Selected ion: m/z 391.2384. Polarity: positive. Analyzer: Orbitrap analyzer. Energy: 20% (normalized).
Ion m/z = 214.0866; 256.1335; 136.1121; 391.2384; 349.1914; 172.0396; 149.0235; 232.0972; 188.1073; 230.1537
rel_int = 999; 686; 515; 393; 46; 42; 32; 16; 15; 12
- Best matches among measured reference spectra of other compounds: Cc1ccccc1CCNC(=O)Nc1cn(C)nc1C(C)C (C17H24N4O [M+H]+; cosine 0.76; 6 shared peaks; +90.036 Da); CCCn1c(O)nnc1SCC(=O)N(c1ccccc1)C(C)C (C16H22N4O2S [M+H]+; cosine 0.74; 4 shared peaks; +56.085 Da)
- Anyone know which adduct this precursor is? [M+H]+
- Formula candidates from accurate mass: C25H30N2O2 (+1.0 ppm), C22H34ClF3 (+2.6 ppm), C17H34F4N2OS (-4.3 ppm); 24 CHNOPSFCl formulas within 5 ppm
- what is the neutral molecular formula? C25H30N2O2
- Main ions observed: 349.1914 C22H25N2O2+; 256.1335 C16H18NO2+; 214.0866 C13H12NO2+; 136.1121 C9H14N+
- Likely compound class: Phenylpropanoids and polyketides > Cinnamic acids and derivatives > Hydroxycinnamic acids and derivatives
- Anyone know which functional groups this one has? amide; phenol; nitrile; benzene ring
- Elucidated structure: CC(C)c1cc(C=C(C#N)C(=O)NCCCc2ccccc2)cc(C(C)C)c1O
